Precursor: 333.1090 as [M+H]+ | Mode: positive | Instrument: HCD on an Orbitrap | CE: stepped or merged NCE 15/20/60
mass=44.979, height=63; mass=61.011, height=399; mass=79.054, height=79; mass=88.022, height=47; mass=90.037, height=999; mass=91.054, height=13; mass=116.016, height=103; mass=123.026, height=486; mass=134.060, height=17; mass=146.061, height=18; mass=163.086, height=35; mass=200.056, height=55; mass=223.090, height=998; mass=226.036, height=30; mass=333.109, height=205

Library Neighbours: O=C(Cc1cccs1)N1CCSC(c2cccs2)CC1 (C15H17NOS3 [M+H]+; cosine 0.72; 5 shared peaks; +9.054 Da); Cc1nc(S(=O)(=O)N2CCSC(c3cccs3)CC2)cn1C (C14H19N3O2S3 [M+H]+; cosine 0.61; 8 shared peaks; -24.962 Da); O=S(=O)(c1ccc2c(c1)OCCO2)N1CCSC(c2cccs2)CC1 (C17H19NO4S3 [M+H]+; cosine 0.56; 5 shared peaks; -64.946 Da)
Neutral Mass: 332.1017
Formula: C17H20N2OS2
Fragments: 223.090 C11H15N2OS+, 200.056 C9H14NS2+, 123.026 C7H7S+, 116.016 C4H6NOS+, 90.037 C3H8NS+, 79.054 C6H7+, 61.011 C2H5S+, 44.979 CHS+
Smiles: Cc1ccccc1NC(=O)N1CCSC(c2cccs2)CC1
